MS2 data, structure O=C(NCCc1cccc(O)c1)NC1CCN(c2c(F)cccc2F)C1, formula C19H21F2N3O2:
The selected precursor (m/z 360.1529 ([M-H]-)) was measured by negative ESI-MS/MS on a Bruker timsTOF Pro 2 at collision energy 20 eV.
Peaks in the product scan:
mz         rel. int.
=====================
99.057     6
119.050    53
128.032    3
136.077    26
162.055    11
197.091    2
220.089    3
240.096    38
340.145    15
360.153    100
